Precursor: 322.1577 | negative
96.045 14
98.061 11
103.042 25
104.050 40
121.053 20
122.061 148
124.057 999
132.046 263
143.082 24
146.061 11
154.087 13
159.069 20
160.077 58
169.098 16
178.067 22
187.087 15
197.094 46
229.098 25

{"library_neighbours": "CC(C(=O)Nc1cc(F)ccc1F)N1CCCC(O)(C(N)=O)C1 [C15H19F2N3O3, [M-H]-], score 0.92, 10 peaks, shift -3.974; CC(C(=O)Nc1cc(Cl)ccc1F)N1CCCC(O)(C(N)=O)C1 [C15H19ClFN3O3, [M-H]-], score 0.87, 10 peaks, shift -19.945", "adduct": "[M-H]-", "candidate_formulas": "C16H22FN3O3 (+1.4 ppm), C16H25N3O2S (-5.5 ppm), C11H25N5O4S (+7.0 ppm); 28 CHNOPSFCl formulas within 10 ppm", "formula": "C16H22FN3O3", "smiles": "Cc1ccc(NC(=O)C(C)N2CCCC(O)(C(N)=O)C2)c(F)c1", "instrument": "Bruker timsTOF Pro 2", "collision_energy": "40 eV", "ccs": "175.9"}
